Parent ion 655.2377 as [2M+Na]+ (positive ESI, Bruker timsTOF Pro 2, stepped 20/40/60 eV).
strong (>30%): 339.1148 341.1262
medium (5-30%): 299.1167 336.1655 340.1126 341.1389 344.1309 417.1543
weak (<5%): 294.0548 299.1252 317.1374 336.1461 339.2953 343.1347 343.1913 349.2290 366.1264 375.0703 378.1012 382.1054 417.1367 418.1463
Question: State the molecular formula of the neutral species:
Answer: C17H20N2O2S
Question: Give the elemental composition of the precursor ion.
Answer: C34H40N4NaO4S2+
